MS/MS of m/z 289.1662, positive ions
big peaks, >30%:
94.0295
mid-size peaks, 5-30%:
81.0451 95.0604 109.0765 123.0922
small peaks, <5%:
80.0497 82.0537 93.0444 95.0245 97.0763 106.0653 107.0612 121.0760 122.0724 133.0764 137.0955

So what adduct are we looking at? [M+H]+
Proposed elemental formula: C15H20N4O2
Rings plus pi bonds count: 8
Top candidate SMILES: CCn1cc(C2OCCCC2NC(=O)c2cc[nH]c2)cn1
Which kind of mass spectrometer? Bruker timsTOF Pro 2
CE: 60 eV
CCS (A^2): 167.7
